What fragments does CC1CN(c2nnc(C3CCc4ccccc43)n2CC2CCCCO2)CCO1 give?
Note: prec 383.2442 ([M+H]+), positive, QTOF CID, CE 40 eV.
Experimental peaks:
strong (>30%): 285.1722 383.2450
medium (5-30%): 81.0714 99.0816 227.1298 241.1459 267.1609
weak (<5%): 79.0555 283.1564
Ion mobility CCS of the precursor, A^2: 195.0
